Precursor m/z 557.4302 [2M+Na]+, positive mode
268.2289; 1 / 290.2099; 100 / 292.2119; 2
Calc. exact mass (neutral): 267.2198. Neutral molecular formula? C16H29NO2. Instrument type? Bruker timsTOF Pro 2. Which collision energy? 40 eV. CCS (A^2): 250.6.
